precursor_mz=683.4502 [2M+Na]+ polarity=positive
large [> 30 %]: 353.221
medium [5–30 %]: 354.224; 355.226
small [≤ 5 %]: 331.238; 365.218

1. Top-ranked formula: C20H30N2O2
2. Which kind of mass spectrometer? Bruker timsTOF Pro 2
3. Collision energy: stepped 20/40/60 eV
4. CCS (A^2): 265.3
